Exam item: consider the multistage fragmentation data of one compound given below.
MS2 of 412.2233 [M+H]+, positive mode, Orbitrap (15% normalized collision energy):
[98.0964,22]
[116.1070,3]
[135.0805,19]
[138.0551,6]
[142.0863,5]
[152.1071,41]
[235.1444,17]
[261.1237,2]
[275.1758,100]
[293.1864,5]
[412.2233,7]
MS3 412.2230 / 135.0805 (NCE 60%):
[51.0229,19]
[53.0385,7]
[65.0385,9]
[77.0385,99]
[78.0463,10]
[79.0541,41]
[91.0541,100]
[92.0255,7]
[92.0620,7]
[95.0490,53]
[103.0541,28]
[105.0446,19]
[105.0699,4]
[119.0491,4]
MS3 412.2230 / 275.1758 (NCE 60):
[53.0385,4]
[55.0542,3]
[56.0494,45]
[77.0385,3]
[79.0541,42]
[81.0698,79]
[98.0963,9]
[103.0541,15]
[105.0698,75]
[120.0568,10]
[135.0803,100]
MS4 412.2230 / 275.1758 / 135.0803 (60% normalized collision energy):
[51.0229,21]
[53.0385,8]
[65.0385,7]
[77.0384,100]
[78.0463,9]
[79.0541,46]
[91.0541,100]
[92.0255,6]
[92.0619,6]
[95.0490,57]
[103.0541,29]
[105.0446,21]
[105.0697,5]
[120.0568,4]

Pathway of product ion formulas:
C23H30N3O4+, minus C14H19N3O3 gives C9H11O+
C23H30N3O4+, minus C7H7NO2 gives C16H23N2O2+, minus C7H12N2O gives C9H11O+
FORMULA: C23H29N3O4
SMILES: COc1ccc(CCNC(=O)NC2CCCC(OC(=O)Nc3ccccc3)C2)cc1
